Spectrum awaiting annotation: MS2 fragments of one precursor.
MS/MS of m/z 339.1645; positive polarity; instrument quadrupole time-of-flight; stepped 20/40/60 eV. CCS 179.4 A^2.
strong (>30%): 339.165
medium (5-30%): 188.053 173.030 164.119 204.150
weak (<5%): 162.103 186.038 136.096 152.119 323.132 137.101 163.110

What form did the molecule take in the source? [M+H]+. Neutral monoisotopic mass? 338.1565. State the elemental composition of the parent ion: C19H23N4S+. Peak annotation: 204.150 C12H18N3+; 188.053 C11H10NS+; 173.030 C10H7NS+; 164.119 C9H14N3+; 162.103 C9H12N3+. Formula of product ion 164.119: C9H14N3+. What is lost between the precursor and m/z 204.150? C7H5NS. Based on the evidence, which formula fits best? C19H22N4S. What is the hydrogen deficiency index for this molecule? 11. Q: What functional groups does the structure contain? aniline nitrogen, benzene ring, pyrrolidine, thiazole, pyrimidine. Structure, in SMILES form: c1cccc2sc(C3CCCN3c3ccnc(C(C)(C)C)n3)nc12. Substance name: 2-[1-(2-tert-butylpyrimidin-4-yl)pyrrolidin-2-yl]-1,3-benzothiazole.
